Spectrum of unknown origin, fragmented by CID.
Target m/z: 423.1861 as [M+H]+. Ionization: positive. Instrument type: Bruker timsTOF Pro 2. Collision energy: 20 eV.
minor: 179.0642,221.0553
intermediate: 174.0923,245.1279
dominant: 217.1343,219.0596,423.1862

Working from [M+H]+: M = 423.1861 - 1.0073 = 422.1788 Da.
Elemental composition C23H26N4O2S (+2.8 ppm, RDBE 13), picked from 164 formulas within 10 ppm.
Going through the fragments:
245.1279 C14H17N2O2+, loss of C9H10N2S
219.0596 C11H11N2OS+, loss of C12H16N2O
217.1343 C13H17N2O+, loss of C10H10N2OS
179.0642 C9H11N2S+, loss of C14H16N2O2
174.0923 C11H12NO+, loss of C12H15N3OS
Explained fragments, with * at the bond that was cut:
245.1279 *C(=O)CN1CCC(NC(=O)c2ccccc2)CC1
219.0596 *CC(=O)N(CC)c1nc2ccccc2s1
217.1343 *CN1CCC(NC(=O)c2ccccc2)CC1
179.0642 *N(CC)c1nc2ccccc2s1
Best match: C1CN(CC(=O)N(CC)c2nc3ccccc3s2)CCC1NC(=O)c1ccccc1 [C23H26N4O2S]
